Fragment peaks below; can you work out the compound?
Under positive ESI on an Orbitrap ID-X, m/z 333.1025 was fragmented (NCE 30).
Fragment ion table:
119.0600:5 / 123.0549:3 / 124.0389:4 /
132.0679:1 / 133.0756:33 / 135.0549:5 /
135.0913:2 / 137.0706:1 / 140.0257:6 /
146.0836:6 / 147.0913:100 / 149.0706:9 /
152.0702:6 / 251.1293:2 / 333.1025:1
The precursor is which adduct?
[M+H]+
MolecularFormula:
C15H16N4O3S
Structural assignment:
CN1c2ccccc2N(CCNC(=O)c2ccccn2)S1(=O)=O
